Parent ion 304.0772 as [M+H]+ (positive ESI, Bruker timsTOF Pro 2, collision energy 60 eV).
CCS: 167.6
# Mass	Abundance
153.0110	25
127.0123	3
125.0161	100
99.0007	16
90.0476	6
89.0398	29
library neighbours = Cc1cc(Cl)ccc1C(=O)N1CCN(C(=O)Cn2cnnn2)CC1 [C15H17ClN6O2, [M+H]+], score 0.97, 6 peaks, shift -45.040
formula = C13H18ClNO3S
fragments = 153.0110 C8H6ClO+; 125.0161 C7H6Cl+; 90.0476 C7H6+; 89.0398 C7H5+
groups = amide; sulfone; benzene ring; aryl chloride
smiles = Cc1ccc(C(=O)NCC(C)(C)S(C)(=O)=O)cc1Cl
